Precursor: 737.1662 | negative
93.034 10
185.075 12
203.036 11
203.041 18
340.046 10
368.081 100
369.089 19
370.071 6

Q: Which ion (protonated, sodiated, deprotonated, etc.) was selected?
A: [2M-H]-
Q: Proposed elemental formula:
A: C19H16ClN3O3
Q: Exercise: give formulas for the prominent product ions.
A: 368.081 C19H15ClN3O3-; 93.034 C6H5O-
Q: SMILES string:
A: O=C(c1ccccc1O)N1CCCC1c1nc(-c2cccc(Cl)c2)no1
Q: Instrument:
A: Bruker timsTOF Pro 2
Q: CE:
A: stepped 20/40/60 eV
Q: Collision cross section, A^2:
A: 266.0
